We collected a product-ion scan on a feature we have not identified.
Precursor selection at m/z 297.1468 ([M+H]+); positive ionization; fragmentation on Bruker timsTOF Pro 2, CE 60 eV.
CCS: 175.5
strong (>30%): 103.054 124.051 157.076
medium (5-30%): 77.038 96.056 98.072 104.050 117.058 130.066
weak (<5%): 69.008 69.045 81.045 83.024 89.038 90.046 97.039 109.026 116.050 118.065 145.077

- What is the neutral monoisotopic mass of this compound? 296.1386
- Precursor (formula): C15H17N6O+
- Determine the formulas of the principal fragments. 157.076 C10H9N2+; 124.051 C5H6N3O+; 98.072 C4H8N3+; 96.056 C4H6N3+; 77.038 C6H5+
- Deduce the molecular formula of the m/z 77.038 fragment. C6H5+
- Product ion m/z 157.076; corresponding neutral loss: C5H8N4O
- Substructure-indicative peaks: 77.038 = phenyl
- Which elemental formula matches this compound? C15H16N6O
- Sum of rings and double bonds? 11
- Structural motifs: urea, benzene ring, imidazole, pyrazole
- Annotated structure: n1c(NC(=O)NCc2ncc(-c3ccccc3)[nH]2)ccn1C
